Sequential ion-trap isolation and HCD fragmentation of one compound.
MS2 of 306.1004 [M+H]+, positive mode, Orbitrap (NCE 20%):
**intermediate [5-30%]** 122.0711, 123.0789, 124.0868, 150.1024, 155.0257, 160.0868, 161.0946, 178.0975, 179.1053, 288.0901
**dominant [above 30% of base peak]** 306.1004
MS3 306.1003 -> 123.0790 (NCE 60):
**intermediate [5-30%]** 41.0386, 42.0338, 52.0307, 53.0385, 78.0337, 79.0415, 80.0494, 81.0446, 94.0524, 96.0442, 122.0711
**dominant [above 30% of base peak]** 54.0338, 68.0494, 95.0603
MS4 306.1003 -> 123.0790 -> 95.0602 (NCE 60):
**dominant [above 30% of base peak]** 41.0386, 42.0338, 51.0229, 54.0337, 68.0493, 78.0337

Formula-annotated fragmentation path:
C15H17ClN3O2+ -(C9H8ClO2)-> C6H9N3+ -(CH2N)-> C5H7N2+
Which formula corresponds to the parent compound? C15H16ClN3O2. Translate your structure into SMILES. Cc1cc(CNC(=O)C(C)Oc2cccc(Cl)c2)ncn1.
